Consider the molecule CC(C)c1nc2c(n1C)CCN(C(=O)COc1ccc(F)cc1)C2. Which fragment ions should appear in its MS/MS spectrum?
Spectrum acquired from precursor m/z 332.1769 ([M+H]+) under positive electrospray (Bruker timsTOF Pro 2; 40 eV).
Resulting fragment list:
147.092 0.029; 151.122 0.112; 162.116 0.024; 163.121 0.037; 164.120 0.024
178.135 1.000; 206.129 0.063
Collision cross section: 175.2
